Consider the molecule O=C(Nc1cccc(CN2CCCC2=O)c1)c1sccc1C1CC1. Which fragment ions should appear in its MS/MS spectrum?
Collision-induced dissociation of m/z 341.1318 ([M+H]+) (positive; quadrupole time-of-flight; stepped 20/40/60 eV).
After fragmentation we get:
big peaks, > 30 %: 123.027 [C7H7S+],132.045 [C8H6NO+],217.098 [C12H13N2O2+],256.079 [C15H14NOS+],341.132 [C19H21N2O2S+]
mid-size peaks, 5–30 %: 77.039 [C6H5+],79.054 [C6H7+],91.054 [C7H7+],97.011 [C5H5S+],125.042 [C7H9S+],151.022 [C8H7OS+],172.076 [C11H10NO+]
Ion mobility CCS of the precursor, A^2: 178.6
